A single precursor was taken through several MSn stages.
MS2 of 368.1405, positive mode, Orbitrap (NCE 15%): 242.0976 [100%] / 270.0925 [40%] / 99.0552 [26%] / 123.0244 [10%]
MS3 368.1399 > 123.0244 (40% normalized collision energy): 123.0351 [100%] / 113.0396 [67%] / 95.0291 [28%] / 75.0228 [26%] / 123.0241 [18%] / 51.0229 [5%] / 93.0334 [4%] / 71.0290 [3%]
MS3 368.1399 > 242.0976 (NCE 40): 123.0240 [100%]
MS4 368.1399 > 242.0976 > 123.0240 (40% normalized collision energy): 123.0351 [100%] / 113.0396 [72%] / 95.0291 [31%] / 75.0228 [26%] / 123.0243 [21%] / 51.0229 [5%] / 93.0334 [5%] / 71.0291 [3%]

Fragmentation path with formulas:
C20H19FN3O3+ -(C13H15N3O2)-> C7H4FO+
C20H19FN3O3+ -(C5H6N2O2)-> C15H13FNO+ -(C8H9N)-> C7H4FO+
What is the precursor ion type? [M+H]+
What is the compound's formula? C20H18FN3O3
Candidate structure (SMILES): Cc1cc(NC(=O)C(Cc2ccccc2)NC(=O)c2ccc(F)cc2)no1
